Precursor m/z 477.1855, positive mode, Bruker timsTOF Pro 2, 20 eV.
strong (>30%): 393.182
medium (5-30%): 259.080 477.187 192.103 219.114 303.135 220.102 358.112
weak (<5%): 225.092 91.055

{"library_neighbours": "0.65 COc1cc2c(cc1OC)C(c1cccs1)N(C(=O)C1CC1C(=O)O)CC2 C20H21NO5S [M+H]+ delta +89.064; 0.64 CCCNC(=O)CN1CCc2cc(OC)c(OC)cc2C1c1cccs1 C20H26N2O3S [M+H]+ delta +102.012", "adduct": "[M+H]+", "candidate_formulas": "C27H28N2O4S (+2.6 ppm), C18H32Cl2F6N2O (-2.9 ppm), C19H27ClF2N6O4 (+6.7 ppm), C27H25FN2O5 (+7.3 ppm), C29H29FO3S (-8.2 ppm); 292 CHNOPSFCl formulas within 10 ppm", "formula": "C27H28N2O4S", "fragments": "393.182 C23H25N2O4+, 303.135 C16H19N2O4+, 259.080 C15H15O2S+, 219.114 C12H15N2O2+, 192.103 C11H14NO2+", "smiles": "COc1cc2c(cc1OC)C(c1cccs1)N(C(=O)C1CC(=O)N(Cc3ccccc3)C1)CC2"}
